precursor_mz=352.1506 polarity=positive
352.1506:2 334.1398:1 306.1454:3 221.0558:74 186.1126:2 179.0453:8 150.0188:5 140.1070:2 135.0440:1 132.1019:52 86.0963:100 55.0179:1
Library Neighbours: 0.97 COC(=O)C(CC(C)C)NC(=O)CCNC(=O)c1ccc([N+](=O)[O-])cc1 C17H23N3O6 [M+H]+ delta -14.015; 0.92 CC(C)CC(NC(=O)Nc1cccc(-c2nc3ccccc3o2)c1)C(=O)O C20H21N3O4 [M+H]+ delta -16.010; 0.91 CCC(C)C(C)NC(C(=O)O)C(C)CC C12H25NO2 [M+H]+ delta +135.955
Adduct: [M+H]+
Formula: C16H21N3O6
Fragments: 221.0558 C10H9N2O4+; 179.0453 C8H7N2O3+; 150.0188 C7H4NO3+; 132.1019 C6H14NO2+; 86.0963 C5H12N+
Smiles: CC(C)CC(NC(=O)CCNC(=O)c1ccc([N+](=O)[O-])cc1)C(=O)O
Instrument: Orbitrap ID-X
Collision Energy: NCE 20%
